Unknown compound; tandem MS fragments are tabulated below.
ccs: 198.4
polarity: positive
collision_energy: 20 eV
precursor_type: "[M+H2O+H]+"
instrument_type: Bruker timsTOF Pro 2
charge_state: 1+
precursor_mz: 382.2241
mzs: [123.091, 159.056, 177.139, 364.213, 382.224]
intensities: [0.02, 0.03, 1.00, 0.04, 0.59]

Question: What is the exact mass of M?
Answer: 363.2059
Question: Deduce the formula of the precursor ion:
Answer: C21H28N5O2+
Question: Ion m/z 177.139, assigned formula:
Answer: C11H17N2+
Question: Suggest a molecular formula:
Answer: C21H25N5O
Question: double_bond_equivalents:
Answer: 12
Question: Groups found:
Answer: amide; benzene ring; imidazole; pyrazole
Question: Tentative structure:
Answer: Cn1nc(C(=O)N2CC(C)(C)C2c2nccn2CC2CC2)c2ccccc21
